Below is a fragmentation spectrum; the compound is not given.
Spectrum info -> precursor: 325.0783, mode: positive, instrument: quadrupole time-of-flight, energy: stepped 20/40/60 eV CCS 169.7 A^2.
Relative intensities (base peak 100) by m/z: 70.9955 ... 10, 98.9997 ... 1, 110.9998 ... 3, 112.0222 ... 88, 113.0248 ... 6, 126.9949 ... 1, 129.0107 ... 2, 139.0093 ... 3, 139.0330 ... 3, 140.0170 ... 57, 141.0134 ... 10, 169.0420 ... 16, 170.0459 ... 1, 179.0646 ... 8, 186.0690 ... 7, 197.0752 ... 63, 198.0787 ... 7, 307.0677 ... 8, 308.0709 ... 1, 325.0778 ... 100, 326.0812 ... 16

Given [M+H]+, one obtains M = 325.0783 - 1.0073 = 324.0710 Da.
Accurate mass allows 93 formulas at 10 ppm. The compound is C15H17ClN2O2S (+3.4 ppm, 8 rings plus double bonds).
Formulas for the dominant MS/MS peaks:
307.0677 C15H16ClN2OS+, loss of water (H2O)
197.0752 C9H13N2OS+, loss of C6H5ClO
169.0420 C9H10ClO+, loss of C6H8N2OS
140.0170 C6H6NOS+, loss of C9H12ClNO
112.0222 C5H6NS+, loss of C10H12ClNO2
Cleavage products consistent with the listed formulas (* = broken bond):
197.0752 *C(C)CNC(=O)Cc1csc(C)n1
169.0420 *CC(C)Oc1ccc(Cl)cc1
140.0170 *C(=O)Cc1csc(C)n1
112.0222 *Cc1csc(C)n1
Solution: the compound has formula C15H17ClN2O2S and SMILES Cc1nc(CC(=O)NCC(C)Oc2ccc(Cl)cc2)cs1.
This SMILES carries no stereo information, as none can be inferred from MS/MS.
